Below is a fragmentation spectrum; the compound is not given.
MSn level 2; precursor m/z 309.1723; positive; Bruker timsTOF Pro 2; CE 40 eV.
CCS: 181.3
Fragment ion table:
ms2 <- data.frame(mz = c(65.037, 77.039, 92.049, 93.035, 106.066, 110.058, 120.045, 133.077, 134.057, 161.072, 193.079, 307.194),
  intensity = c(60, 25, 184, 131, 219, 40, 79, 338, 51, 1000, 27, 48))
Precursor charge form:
[M+H]+
Formula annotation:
C18H20N4O
Structure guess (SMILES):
Cc1ncc(C(=O)NC2Cc3ccccc3C2N)c(C2CC2)n1
